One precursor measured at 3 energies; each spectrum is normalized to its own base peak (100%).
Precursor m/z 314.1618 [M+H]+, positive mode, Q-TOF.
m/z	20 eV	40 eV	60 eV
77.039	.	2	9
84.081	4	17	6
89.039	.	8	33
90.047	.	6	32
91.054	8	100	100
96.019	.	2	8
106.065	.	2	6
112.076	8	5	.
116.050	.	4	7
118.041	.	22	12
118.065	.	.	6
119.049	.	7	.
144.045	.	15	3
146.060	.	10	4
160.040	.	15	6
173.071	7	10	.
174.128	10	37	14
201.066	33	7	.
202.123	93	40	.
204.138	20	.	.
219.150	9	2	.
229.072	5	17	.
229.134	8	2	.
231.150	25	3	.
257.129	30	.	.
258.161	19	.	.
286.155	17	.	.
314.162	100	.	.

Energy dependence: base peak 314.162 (C16H20N5O2+) at low CE -> 91.054 (C7H7+) at high CE.
Q: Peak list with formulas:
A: 229.072 C11H9N4O2+; 204.138 C13H18NO+; 202.123 C13H16NO+; 201.066 C11H9N2O2+; 174.128 C12H16N+; 160.040 C9H6NO2+; 144.045 C9H6NO+; 91.054 C7H7+
Q: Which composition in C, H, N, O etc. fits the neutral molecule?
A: C16H19N5O2
Q: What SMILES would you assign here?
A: O=C(NCc1ccc(C(=O)N2CCCCC2)cc1)c1c[nH]nn1
